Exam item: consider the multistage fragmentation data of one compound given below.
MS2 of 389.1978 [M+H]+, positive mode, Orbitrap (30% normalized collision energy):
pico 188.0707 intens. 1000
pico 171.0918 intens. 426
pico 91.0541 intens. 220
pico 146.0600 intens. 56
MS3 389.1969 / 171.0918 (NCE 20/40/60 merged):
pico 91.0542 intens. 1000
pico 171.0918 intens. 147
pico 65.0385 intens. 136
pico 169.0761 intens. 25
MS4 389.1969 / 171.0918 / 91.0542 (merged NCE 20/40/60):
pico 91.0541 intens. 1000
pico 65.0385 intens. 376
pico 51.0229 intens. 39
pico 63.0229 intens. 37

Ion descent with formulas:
C23H25N4O2+, minus C12H14N2O2 gives C11H11N2+, minus C4H4N2 gives C7H7+
- Deduce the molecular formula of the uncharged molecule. C23H24N4O2
- SMILES: C(=O)(c1ccc2c(c1)CCN2C(C)=O)N(C)Cc1nccn1Cc1ccccc1
